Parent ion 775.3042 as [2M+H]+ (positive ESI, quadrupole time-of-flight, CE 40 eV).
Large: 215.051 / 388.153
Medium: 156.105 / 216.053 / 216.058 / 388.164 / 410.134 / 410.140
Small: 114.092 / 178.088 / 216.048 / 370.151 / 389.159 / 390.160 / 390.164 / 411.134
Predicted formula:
C21H22FNO5
Putative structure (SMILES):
C1COCCC1N(CCC(=O)O)C(=O)c1ccc(Oc2cccc(F)c2)cc1
